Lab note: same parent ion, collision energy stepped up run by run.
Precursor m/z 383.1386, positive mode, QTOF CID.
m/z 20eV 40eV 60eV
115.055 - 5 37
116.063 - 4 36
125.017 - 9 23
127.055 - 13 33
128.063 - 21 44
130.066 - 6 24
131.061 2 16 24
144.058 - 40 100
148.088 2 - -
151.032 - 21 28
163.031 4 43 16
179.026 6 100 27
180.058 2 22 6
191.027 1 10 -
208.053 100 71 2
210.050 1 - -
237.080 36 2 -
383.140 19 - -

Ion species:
[M+H]+
Annotate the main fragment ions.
237.080 C12H14ClN2O+; 208.053 C11H11ClNO+; 180.058 C10H11ClN+; 179.026 C10H8ClO+; 163.031 C10H8Cl+; 151.032 C9H8Cl+; 130.066 C9H8N+; 128.063 C10H8+
Write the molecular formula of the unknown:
C19H19ClN6O
Which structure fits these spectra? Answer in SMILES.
O=C(NCc1nnnn1-c1ccccc1)C1CNCC1c1ccc(Cl)cc1
What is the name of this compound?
(3S,4R)-4-(4-chlorophenyl)-N-[(1-phenyl-1H-1,2,3,4-tetrazol-5-yl)methyl]pyrrolidine-3-carboxamide
